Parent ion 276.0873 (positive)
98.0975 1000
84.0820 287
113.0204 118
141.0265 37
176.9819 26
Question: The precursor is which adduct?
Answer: [M+H]+
Question: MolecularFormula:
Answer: C12H15F2NO2S
Question: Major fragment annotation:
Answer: 113.0204 C6H3F2+; 98.0975 C6H12N+; 84.0820 C5H10N+
Question: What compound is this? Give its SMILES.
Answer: CC1CCN(S(=O)(=O)c2ccc(F)c(F)c2)CC1
Question: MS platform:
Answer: Bruker timsTOF Pro 2
Question: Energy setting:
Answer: 40 eV
